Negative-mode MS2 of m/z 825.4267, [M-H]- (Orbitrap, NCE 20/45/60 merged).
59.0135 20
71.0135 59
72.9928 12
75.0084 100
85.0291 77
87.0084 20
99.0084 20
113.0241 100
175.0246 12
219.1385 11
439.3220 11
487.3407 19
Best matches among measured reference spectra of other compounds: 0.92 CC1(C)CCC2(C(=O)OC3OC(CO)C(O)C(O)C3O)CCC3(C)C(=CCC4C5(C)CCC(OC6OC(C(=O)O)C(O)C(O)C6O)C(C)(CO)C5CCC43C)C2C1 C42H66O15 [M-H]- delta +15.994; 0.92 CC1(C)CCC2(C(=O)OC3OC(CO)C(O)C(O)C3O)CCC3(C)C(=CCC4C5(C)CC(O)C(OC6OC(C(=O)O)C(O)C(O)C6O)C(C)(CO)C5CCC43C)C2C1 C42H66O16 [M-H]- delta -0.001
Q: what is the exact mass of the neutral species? 826.4351
From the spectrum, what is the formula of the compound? C42H66O16
Q: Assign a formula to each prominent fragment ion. 487.3407 C30H47O5-; 113.0241 C5H5O3-; 99.0084 C4H3O3-; 87.0084 C3H3O3-; 85.0291 C4H5O2-; 75.0084 C2H3O3-; 71.0135 C3H3O2-; 59.0135 C2H3O2-
Can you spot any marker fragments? 175.0246 = glucuronate minus water; 113.0241 = hexuronic-acid or hexose ring fragment; 59.0135 = acetate or sugar cross-ring ion
Ring/double-bond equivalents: 10
SMILES: C1(C)(C)CCC2(C(=O)OC3OC(CO)C(O)C(O)C3O)CCC3(C)C(=CCC4C5(C)CCC(OC6OC(C(=O)O)C(O)C(O)C6O)C(CO)(CO)C5CCC43C)C2C1
